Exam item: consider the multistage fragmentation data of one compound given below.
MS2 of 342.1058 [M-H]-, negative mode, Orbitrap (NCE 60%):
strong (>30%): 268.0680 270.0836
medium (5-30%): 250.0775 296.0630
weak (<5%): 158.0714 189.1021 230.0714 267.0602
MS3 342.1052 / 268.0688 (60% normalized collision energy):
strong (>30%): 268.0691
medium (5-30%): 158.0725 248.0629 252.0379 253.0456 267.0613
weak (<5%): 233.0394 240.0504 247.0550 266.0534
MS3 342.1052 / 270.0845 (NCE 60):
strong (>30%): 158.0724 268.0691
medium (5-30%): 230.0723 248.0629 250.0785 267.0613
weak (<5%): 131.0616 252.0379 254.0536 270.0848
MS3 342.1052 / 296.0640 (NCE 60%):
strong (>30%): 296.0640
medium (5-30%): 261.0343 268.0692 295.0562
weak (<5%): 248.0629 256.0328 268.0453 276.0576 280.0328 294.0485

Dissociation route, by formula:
C18H14F2N3O2-, minus C3H6O2 gives C15H8F2N3-
C18H14F2N3O2-, minus C3H4O2 gives C15H10F2N3-
C18H14F2N3O2-, minus C2H6O gives C16H8F2N3O-
{"formula": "C18H15F2N3O2", "smiles": "CCOC(=O)c1cnc2nc(C)ccc2c1Nc1ccc(F)c(F)c1"}
